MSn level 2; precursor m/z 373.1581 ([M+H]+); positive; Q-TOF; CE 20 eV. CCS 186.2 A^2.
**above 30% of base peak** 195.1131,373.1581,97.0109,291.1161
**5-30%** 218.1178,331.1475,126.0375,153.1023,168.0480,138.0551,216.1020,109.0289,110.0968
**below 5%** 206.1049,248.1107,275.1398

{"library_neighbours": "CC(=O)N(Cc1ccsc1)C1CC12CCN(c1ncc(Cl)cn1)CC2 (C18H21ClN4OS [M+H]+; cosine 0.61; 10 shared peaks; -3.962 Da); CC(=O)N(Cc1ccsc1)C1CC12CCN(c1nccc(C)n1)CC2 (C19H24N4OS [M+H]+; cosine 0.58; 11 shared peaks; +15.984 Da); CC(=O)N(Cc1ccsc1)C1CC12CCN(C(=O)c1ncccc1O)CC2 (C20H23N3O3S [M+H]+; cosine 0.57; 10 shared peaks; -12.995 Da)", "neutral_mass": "372.1508", "formula": "C20H24N2O3S", "precursor_ion": "C20H25N2O3S+", "neutral_losses": "C2H2O (ketene) to 331.1475", "smiles": "CC(=O)N(Cc1ccsc1)C1CC12CCN(C(=O)c1occc1C)CC2"}
